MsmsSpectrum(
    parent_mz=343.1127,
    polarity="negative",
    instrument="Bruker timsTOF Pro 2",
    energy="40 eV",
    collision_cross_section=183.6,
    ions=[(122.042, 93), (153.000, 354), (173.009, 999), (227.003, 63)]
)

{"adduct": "[M-H]-", "neutral_mass": "344.1206", "formula": "C15H21FN2O4S", "fragments": "173.009 C7H6FO2S-", "rdbe": "6", "smiles": "C1CC(NC(=O)NC(C)c2ccc(S(C)(=O)=O)c(F)c2)CCO1", "name": "1-[1-(3-fluoro-4-methanesulfonylphenyl)ethyl]-3-(oxan-4-yl)urea"}
